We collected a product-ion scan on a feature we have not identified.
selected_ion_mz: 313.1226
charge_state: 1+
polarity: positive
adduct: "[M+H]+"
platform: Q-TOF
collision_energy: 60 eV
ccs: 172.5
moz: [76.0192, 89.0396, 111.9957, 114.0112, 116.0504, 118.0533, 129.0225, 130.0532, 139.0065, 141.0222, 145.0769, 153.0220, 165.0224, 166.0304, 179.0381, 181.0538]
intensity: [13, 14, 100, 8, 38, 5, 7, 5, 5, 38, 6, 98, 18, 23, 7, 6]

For [M+H]+ the neutral molecule weighs 313.1226 - 1.0073 = 312.1153.
Even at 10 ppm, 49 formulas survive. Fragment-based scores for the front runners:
C14H18ClFN4O 0.0 ppm, 94%
C16H22Cl2N2 -2.2 ppm, 100%
C12H14F2N6O2 +2.2 ppm, 94%
C17H17ClN4 +3.7 ppm, 100%
C14H21ClN4S -7.1 ppm, 100%
Although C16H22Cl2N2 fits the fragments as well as C17H17ClN4 does, the formula is C17H17ClN4 (+3.7 ppm, RDBE 11).
Annotated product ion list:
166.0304 C8H7ClN2+, loss of C9H11N2
165.0224 C8H6ClN2+, loss of C9H12N2
153.0220 C7H6ClN2+, loss of C10H12N2
141.0222 C6H6ClN2+, loss of C11H12N2
116.0504 C8H6N+, loss of C9H12ClN3
114.0112 C5H5ClN+, loss of C12H13N3
111.9957 C5H3ClN+, loss of C12H15N3
89.0396 C7H5+, loss of C10H13ClN4
76.0192 C5H2N+, loss of C12H16ClN3
Matched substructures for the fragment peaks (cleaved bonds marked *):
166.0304 *CCN(C*)c1ncccc1Cl
165.0224 *CCN(C*)c1ncccc1Cl
116.0504 *Cc1ccc(C#N)cc1
114.0112 *c1ncccc1Cl
Candidate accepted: N#Cc1ccc(CNC2CCN(c3ncccc3Cl)C2)cc1, C17H17ClN4.
Mirror-image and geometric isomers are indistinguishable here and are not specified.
